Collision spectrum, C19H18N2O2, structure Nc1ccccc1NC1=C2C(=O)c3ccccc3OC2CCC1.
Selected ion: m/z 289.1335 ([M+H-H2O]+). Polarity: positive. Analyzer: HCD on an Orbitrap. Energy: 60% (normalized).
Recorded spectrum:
pic 132.0681 / 17; pic 168.0808 / 10; pic 195.0916 / 26; pic 211.0867 / 23; pic 222.0914 / 10; pic 261.1022 / 100; pic 261.1374 / 13; pic 289.1336 / 21
